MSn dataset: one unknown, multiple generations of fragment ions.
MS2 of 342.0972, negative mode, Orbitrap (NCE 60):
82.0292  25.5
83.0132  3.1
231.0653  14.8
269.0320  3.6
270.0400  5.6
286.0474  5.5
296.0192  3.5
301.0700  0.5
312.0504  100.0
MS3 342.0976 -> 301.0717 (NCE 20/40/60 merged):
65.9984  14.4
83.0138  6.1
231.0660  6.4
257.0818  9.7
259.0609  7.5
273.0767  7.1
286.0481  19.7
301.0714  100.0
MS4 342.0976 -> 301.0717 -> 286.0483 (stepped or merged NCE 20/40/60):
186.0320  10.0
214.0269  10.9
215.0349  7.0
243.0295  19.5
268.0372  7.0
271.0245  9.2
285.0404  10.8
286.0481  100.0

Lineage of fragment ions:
C18H16NO6- -(C2H3N)-> C16H13O6- -(CH3)-> C15H10O6-
1. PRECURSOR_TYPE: [M-H]-
2. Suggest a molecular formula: C18H17NO6
3. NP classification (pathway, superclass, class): Polyketides > Aromatic polyketides
4. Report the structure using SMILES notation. CC(=O)c1c(O)c(C)c(O)c2c1OC1=CC(=O)C(=C(C)N)C(=O)C12C
5. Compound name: Usenamine A
